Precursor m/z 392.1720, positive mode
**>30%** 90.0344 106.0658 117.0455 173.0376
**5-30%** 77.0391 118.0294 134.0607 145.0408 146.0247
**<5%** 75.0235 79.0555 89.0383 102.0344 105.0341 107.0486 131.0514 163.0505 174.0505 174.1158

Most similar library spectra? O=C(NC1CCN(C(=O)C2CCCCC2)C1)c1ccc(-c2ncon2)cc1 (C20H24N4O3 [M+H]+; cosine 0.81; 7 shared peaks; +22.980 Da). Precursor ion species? [M+H]+. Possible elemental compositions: C21H21N5O3 (+0.7 ppm), C15H32Cl2FN3OS (+5.1 ppm), C17H33Cl2F2NS (-8.1 ppm), C18H31ClNO4P (-8.2 ppm); 99 CHNOPSFCl formulas within 10 ppm. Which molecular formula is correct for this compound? C21H21N5O3. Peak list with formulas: 117.0455 C7H5N2+, 106.0658 C7H8N+, 90.0344 C6H4N+. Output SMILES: NC(=O)c1ccc(CN2CCN(C(=O)c3ccc(-c4ncon4)cc3)CC2)cc1. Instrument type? Bruker timsTOF Pro 2. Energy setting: 60 eV. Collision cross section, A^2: 207.9.
